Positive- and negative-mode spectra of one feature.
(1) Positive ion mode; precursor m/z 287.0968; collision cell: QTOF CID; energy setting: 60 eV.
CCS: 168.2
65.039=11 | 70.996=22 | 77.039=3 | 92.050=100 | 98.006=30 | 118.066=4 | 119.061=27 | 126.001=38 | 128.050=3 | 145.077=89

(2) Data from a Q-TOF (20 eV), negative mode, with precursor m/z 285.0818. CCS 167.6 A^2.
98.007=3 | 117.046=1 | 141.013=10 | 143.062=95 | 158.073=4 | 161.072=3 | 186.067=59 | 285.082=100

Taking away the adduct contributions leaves 286.0895 from 287.0968 as [M+H]+; 286.0891 from 285.0818 as [M-H]-.
FORMULA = C14H14N4OS
FRAGMENTS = from the [M-H]- precursor, 186.067 C10H8N3O-, 158.073 C9H8N3-, 143.062 C9H7N2-, 141.013 C5H5N2OS-, 98.007 C4H4NS-
SMILES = Cc1ncsc1C(=O)NC(C)c1nc2ccccc2[nH]1
